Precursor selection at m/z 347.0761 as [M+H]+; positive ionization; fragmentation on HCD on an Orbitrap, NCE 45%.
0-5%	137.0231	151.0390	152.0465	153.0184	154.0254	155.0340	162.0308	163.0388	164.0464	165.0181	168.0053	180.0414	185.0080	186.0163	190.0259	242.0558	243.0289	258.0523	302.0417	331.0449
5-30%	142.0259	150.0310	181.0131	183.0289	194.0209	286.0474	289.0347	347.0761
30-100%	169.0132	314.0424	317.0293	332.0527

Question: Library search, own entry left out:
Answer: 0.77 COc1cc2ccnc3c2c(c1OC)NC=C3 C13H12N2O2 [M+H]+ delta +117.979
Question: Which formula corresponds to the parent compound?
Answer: C17H14O8
Question: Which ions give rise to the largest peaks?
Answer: 332.0527 C16H12O8+; 331.0449 C16H11O8+; 317.0293 C15H9O8+; 314.0424 C16H10O7+; 289.0347 C14H9O7+; 286.0474 C15H10O6+; 194.0209 C9H6O5+; 150.0310 C8H6O3+
Question: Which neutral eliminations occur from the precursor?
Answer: CH3 (a methyl radical) to 332.0527
Question: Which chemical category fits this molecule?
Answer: Phenylpropanoids and polyketides / Flavonoids
Question: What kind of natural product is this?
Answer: Shikimates and Phenylpropanoids / Flavonoids
Question: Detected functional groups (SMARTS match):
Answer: phenol; methoxy; benzene ring
Question: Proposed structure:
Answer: COc1c(O)ccc(O)c1-c1cc(=O)c2c(O)cc(O)c(OC)c2o1
Question: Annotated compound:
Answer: Ganhuangenin
